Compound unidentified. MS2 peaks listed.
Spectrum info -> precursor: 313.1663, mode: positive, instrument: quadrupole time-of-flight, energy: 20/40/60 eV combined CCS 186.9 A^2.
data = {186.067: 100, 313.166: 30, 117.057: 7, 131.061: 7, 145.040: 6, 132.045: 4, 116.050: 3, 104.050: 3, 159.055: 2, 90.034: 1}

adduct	[M+H]+
formula	C17H20N4O2
groups	amide; benzene ring; imidazole
smiles	C=C(C)CN(CC)C(=O)C(=O)Nc1cccc(-n2ccnc2)c1
